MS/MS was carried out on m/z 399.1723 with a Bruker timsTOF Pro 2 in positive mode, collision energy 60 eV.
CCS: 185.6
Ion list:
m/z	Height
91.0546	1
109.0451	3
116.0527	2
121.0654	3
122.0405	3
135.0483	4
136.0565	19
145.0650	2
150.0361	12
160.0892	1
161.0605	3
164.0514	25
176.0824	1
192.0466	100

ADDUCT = [M+H]+
NEUTRAL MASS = 398.1642
CANDIDATE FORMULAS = C22H23FN2O4 (+2.1 ppm), C11H23FN8O7 (-5.9 ppm), C18H33ClFO2PS (+9.7 ppm); 122 CHNOPSFCl formulas within 10 ppm
FORMULA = C22H23FN2O4
PRECURSOR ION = C22H24FN2O4+
SMILES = COc1ccc(OC)c(C2CCCN2C(=O)c2cc3c(cc2F)NC(=O)CC3)c1
